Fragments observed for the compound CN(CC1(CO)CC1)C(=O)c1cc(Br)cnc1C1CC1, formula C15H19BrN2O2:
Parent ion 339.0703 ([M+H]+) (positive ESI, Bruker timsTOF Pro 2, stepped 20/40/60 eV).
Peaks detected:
[339.0713,1.00]
[223.9712,0.55]
[255.0133,0.53]
[117.0579,0.41]
[145.0531,0.16]
[195.9762,0.16]
[321.0606,0.10]
[207.9759,0.04]
CCS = 169.4
